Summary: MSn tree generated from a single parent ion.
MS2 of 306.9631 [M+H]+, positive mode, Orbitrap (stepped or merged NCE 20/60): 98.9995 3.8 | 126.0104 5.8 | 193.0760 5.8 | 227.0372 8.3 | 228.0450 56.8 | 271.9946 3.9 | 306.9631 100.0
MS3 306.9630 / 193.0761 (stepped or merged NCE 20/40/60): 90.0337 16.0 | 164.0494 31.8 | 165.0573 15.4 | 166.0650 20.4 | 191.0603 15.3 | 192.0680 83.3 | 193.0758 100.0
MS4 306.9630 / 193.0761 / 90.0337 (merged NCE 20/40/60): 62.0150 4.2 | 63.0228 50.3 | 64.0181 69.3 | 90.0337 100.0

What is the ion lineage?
C13H9BrClN2+, minus BrCl gives C13H9N2+
Q: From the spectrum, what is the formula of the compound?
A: C13H8BrClN2
Q: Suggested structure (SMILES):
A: Clc1ccc2nc(-c3cccc(Br)c3)[nH]c2c1
